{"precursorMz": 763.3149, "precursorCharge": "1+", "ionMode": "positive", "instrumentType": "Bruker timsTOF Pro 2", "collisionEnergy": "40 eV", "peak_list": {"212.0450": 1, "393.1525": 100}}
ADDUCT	[2M+Na]+
FORMULA	C19H22N4O4
GROUPS	urea, furan, pyrazole
SMILES	n1(C)nc(-c2ccco2)cc1NC(=O)N(Cc1ccco1)CC1CCCO1
